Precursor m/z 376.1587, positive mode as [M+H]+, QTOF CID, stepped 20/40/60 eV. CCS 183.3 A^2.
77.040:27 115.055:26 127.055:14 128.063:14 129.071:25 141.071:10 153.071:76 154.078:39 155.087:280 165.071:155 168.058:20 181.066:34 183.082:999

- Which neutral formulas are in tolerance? C22H27Cl2N (-1.7 ppm), C20H25NO4S (+2.7 ppm), C15H32Cl2NO3P (+4.6 ppm), C17H23F2NO6 (+5.5 ppm); 84 CHNOPSFCl formulas within 10 ppm
- Determine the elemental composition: C20H25NO4S
- Fragment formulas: 183.082 C13H11O+; 165.071 C13H9+; 155.087 C12H11+; 154.078 C12H10+; 153.071 C12H9+
- Peaks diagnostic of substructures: 77.040 = phenyl
- Substructures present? amide; sulfone; benzene ring
- Candidate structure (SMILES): S(=O)(=O)(Cc1ccccc1Oc1ccccc1)C(C)C(=O)NC(C)(C)C
